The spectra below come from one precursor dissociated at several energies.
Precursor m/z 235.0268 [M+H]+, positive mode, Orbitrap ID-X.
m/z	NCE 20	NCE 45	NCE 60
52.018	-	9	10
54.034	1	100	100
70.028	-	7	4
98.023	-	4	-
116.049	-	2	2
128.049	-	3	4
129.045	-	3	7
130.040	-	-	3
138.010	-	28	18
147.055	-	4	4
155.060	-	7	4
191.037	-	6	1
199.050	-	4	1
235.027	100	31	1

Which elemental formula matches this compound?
C11H7ClN2O2
Putative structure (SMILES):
O=C(O)c1cnc(-c2ccccc2Cl)nc1
What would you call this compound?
2-(2-CHLOROPHENYL)PYRIMIDINE-5-CARBOXYLIC ACID
